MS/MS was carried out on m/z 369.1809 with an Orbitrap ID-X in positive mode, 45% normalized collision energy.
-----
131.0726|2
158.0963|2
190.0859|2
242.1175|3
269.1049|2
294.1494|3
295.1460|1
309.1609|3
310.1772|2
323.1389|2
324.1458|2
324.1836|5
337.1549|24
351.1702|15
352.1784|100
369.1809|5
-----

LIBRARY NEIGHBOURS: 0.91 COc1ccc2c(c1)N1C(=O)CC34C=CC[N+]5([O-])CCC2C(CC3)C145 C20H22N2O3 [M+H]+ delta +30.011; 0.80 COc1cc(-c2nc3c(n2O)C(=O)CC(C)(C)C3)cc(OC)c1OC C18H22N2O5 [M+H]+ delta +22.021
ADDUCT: [M+H]+
NEUTRAL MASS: 368.1736
FORMULA: C21H24N2O4
FRAGMENTS: 352.1784 C21H24N2O3+; 351.1702 C21H23N2O3+; 337.1549 C20H21N2O3+; 324.1836 C20H24N2O2+; 309.1609 C19H21N2O2+
NEUTRAL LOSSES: H2O (water) to 351.1702, CH4O (methanol) to 337.1549
CLASS: Organoheterocyclic compounds > Quinolines and derivatives > Hydroquinolines
SMILES: C1CC2C3CC[N+]4([O-])CC=CC15CC(=O)N(c1cc(OC)c(OC)cc13)C254
